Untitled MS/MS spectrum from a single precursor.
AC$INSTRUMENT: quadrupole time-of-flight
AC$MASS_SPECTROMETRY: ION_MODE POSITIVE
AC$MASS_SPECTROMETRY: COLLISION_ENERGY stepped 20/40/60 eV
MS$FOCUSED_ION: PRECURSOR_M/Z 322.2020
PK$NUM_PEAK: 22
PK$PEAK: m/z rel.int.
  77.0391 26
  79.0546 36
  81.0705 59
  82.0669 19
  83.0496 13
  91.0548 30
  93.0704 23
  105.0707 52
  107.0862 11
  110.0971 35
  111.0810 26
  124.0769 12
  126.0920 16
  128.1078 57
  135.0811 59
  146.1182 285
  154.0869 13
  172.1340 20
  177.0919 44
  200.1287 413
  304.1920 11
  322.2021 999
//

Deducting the [M+H]+ adduct from the precursor gives 322.2020 - 1.0073 = 321.1947 Da.
The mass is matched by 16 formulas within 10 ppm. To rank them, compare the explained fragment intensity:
C18H27NO4 +2.2 ppm, 98%
C12H28N5O3P +5.4 ppm, 82%
C11H24FN7O3 +7.0 ppm, 80%
C15H28FNO5 -1.3 ppm, 74%
best_formula=C18H27NO4 ppm_error=+2.2 rdbe=6
Explaining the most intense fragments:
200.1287 C10H18NO3+, loss of C8H10O
146.1182 C7H16NO2+, loss of C11H12O2
135.0811 C9H11O+, loss of C9H17NO3
128.1078 C7H14NO+, loss of C11H14O3
81.0705 C6H9+, loss of C12H19NO4
It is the C18H27NO4 compound drawn as Cc1ccc(OCCC(=O)N2CC(CO)C(CCO)C2)cc1C.
